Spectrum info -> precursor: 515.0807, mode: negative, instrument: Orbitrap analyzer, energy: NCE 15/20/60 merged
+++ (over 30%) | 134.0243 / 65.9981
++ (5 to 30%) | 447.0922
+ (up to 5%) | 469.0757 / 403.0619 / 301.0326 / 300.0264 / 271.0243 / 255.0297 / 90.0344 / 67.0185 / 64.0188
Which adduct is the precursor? [M+HCOO]-
Molecule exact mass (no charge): 470.0814
Parent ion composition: C21H13F6N4O5-
What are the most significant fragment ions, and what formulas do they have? 403.0619 C19H8F5N4O-, 134.0243 C7H4NO2-, 65.9981 C3NO-
Formula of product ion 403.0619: C19H8F5N4O-
Loss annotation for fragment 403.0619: C2H5FO4
Neutral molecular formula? C20H12F6N4O3
Total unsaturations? 14
Which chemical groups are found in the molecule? amide, benzene ring, furan, pyrazole, trifluoromethyl
Proposed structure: O=C(Nc1cnn(Cc2ccc(C(F)(F)F)cc2C(F)(F)F)c1)c1cc(-c2ccco2)on1
Name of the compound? Ceapin-A7
